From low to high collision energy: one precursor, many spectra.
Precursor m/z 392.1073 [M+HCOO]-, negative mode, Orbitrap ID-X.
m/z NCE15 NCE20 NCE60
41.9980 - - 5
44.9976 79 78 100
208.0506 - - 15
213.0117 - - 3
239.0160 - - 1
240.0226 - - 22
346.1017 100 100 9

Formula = C20H17N3OS
Smiles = Cc1ccc(C(=O)Nc2cccc(-c3cn4ccsc4n3)c2)cc1C
